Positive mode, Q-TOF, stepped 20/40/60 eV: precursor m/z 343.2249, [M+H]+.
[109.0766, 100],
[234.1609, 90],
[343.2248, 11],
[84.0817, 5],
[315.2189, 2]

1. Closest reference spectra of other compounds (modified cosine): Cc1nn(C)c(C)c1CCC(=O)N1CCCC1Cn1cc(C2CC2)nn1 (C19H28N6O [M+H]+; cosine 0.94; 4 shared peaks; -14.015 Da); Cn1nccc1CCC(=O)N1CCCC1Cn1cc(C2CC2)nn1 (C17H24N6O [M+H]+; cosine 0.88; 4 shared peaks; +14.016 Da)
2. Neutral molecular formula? C18H26N6O
3. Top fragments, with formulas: 234.1609 C13H20N3O+; 109.0766 C6H9N2+; 84.0817 C5H10N+
4. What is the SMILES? Cc1c(CCC(=O)N2CCCC2Cn2cc(C3CC3)nn2)cnn1C
